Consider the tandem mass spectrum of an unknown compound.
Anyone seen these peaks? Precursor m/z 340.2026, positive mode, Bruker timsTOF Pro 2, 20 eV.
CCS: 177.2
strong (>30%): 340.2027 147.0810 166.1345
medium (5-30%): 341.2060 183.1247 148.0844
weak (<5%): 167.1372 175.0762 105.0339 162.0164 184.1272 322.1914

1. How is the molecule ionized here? [M+H]+
2. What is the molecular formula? C20H25N3O2
3. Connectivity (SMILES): O=C(N1CCC(Cc2ncc[nH]2)CC1)C1(c2ccccc2)CCCO1
4. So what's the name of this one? 4-[(1H-imidazol-2-yl)methyl]-1-(2-phenyloxolane-2-carbonyl)piperidine
